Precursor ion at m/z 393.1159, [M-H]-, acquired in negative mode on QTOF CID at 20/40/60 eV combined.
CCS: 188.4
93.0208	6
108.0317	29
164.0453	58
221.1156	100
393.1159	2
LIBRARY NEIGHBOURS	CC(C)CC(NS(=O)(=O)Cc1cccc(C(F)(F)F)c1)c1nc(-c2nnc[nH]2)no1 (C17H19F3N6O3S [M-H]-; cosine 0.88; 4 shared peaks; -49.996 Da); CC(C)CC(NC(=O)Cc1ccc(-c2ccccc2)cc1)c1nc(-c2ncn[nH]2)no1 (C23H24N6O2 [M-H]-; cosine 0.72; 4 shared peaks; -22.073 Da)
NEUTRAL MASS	394.1223
CANDIDATE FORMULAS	C14H26Cl2F2N2O4 (-1.5 ppm), C16H19FN6O3S (+2.1 ppm), C18H17F3N4O3 (-5.3 ppm), C20H19N4O3P (+9.4 ppm), C11H17ClF2N10O2 (+10.0 ppm); 169 CHNOPSFCl formulas within 10 ppm
FORMULA	C16H19FN6O3S
RDBE	10
SMILES	n1oc(C(NS(=O)(=O)Cc2ccc(F)cc2)C(C)(C)C)nc1-c1nnc[nH]1
